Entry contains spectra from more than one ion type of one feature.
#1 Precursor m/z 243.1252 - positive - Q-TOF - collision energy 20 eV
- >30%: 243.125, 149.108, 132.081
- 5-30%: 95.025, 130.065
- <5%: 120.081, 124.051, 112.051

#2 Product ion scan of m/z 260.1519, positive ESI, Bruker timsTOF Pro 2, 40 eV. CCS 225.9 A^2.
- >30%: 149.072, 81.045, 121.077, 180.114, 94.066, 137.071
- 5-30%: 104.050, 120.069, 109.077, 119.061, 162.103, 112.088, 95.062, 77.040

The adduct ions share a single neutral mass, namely 242.1179 from 243.1252 as [M+H]+, 242.1181 from 260.1519 as [M+NH4]+.
{"formula": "C13H14N4O", "fragments": "from the [M+H]+ precursor, 149.108 C9H13N2+; 132.081 C9H10N+; 130.065 C9H8N+; 120.081 C8H10N+; 95.025 C4H3N2O+", "smiles": "O=C(c1cnc[nH]1)N1CCCC1c1cccnc1"}
